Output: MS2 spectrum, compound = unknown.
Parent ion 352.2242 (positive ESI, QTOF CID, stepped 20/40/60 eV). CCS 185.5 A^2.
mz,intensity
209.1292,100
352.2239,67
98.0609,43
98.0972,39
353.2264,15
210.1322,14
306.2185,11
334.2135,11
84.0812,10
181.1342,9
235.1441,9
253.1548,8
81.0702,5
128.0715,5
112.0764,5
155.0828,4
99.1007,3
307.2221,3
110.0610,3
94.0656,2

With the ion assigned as [M+H]+, the free molecule has mass 352.2242 - 1.0073 = 351.2169.
Q: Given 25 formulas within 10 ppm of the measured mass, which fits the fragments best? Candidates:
C11H29N9O2S +1.2 ppm, 52%
C18H29N3O4 +3.2 ppm, 88%
C12H30N7O3P +6.1 ppm, 60%
C11H26FN9O3 +7.6 ppm, 60%
C15H31ClFN5O -9.1 ppm, 72%
m/z 253.1548 -> C13H21N2O3+ (from C18H29N3O4); no match within C15H31ClFN5O.
The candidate C18H29N3O4 wins on explained fragment intensity; error +3.2 ppm, RDBE 6.
Reading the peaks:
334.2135 C18H28N3O3+, loss of water (H2O)
306.2185 C17H28N3O2+, loss of formic acid (or H2O + CO) (CH2O2)
209.1292 C11H17N2O2+, loss of C7H13NO2
181.1342 C10H17N2O+, loss of C8H13NO3
98.0972 C6H12N+, loss of C12H18N2O4
98.0609 C5H8NO+, loss of C13H22N2O3
84.0812 C5H10N+, loss of C13H20N2O4; tetrahydropyridinium (piperidine type)
Product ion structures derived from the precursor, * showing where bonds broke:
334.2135 *C(=O)C1(NC(=O)C2CCCN(C(=O)N3CCCC3)C2)CCCCC1
306.2185 *C1(NC(=O)C2CCCN(C(=O)N3CCCC3)C2)CCCCC1
209.1292 *C(=O)C1CCCN(C(=O)N2CCCC2)C1
181.1342 *C1CCCN(C(=O)N2CCCC2)C1
Match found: C18H29N3O4 / O=C(NC1(C(=O)O)CCCCC1)C1CCCN(C(=O)N2CCCC2)C1
